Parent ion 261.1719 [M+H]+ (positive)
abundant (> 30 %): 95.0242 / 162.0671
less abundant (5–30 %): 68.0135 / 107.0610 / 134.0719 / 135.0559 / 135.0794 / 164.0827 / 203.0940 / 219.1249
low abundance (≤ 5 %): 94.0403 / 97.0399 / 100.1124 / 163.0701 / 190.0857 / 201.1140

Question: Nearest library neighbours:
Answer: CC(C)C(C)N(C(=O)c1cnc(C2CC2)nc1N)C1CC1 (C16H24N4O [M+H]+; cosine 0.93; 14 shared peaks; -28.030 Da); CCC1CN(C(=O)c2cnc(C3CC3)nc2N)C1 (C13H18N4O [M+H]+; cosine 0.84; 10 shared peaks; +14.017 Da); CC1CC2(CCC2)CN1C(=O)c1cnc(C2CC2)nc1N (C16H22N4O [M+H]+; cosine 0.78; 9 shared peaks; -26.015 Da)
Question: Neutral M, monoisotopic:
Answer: 260.1637
Question: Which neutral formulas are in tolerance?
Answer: C11H21FN4O2 (-0.9 ppm), C14H20N4O (+3.5 ppm), C13H25ClN2O (-3.5 ppm), C9H20F4N4 (+8.5 ppm); 9 CHNOPSFCl formulas within 10 ppm
Question: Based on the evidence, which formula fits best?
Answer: C14H20N4O
Question: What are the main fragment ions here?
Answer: 219.1249 C11H15N4O+; 203.0940 C10H11N4O+; 164.0827 C8H10N3O+; 162.0671 C8H8N3O+; 134.0719 C7H8N3+
Question: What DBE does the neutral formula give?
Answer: 7
Question: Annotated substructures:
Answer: amide; pyrimidine
Question: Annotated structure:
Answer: CC(C)N(C(=O)c1cnc(C2CC2)nc1N)C1CC1
Question: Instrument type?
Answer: Bruker timsTOF Pro 2
Question: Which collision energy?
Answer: 40 eV
Question: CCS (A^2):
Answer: 163.3
